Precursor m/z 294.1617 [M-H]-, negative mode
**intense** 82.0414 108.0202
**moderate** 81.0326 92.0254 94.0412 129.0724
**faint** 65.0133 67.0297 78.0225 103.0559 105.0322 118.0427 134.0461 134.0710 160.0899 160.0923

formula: C18H21N3O
smiles: O=C(CC1CC1c1ccccc1)Nc1ccnn1CC1CC1
instrument: Bruker timsTOF Pro 2
collision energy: 60 eV
ccs: 177.5
